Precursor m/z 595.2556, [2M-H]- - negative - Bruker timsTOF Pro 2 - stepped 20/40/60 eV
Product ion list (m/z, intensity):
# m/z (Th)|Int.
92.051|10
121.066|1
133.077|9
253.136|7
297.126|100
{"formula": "C17H18N2O3", "smiles": "Cc1ccc2c(c1)CN(Cc1ncccc1C(=O)O)CCO2"}
